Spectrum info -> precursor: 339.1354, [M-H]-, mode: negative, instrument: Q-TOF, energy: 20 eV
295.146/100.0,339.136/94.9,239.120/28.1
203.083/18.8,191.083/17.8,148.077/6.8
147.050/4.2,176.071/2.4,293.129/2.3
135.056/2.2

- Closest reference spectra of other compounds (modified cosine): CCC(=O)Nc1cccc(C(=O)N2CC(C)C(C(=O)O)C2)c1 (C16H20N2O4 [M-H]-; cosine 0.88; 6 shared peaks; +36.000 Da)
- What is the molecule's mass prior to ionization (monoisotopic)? 340.1423
- Identify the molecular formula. C19H20N2O4
- Neutral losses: CO2 (carbon dioxide) to 295.146
- What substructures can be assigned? carboxylic acid; amide; benzene ring
- Suggested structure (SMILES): c1ccc(C(=O)NC(Cc2ccccc2)C(=O)O)cc1NC(=O)CC
